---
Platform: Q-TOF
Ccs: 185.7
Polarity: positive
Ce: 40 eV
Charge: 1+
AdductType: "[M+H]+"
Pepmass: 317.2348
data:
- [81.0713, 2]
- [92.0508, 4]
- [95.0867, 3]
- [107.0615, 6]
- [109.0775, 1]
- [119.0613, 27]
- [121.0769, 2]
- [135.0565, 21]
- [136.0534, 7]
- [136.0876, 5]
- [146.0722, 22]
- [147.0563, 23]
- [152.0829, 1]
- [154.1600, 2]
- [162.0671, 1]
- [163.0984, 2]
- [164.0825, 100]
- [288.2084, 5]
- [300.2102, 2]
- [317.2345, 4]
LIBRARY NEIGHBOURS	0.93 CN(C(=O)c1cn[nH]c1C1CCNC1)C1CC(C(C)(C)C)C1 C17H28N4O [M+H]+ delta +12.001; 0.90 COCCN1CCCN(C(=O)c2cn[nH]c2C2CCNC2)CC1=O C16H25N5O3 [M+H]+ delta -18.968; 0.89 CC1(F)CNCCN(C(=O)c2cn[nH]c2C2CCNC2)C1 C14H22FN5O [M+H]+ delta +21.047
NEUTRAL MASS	316.2263
FORMULA	C18H28N4O
FRAGMENTS	164.0825 C8H10N3O+; 147.0563 C8H7N2O+; 146.0722 C8H8N3+; 135.0565 C7H7N2O+; 119.0613 C7H7N2+
GROUPS	amide, secondary amine, pyrrolidine, pyrazole
SMILES	O=C(NCC(C1CCC1)C1CCC1)c1cn[nH]c1C1CCNC1
